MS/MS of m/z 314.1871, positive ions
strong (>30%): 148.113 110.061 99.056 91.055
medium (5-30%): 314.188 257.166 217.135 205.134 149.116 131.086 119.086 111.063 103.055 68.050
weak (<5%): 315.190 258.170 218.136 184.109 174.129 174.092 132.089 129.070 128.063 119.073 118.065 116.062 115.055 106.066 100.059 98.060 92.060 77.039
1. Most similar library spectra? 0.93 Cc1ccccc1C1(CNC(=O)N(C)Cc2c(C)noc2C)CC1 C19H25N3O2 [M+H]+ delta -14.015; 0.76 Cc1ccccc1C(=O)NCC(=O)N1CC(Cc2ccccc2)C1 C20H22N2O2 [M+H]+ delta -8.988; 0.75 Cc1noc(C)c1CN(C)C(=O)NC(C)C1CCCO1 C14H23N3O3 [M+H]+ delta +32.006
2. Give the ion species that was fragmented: [M+H]+
3. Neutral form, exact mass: 313.1790
4. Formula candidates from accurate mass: C18H23N3O2 (+2.5 ppm), C8H24FN9OS (-3.3 ppm), C10H28ClN7S (-5.5 ppm), C15H27N3O2S (-8.2 ppm); 25 CHNOPSFCl formulas within 10 ppm
5. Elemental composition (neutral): C18H23N3O2
6. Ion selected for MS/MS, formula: C18H24N3O2+
7. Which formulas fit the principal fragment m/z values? 148.113 C10H14N+, 131.086 C10H11+, 110.061 C6H8NO+, 99.056 C4H7N2O+, 91.055 C7H7+
8. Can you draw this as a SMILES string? Cc1noc(C)c1CN(C)C(=O)NCC1(c2ccccc2)CC1
9. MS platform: Bruker timsTOF Pro 2
10. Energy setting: 20/40/60 eV combined
11. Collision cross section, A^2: 169.0
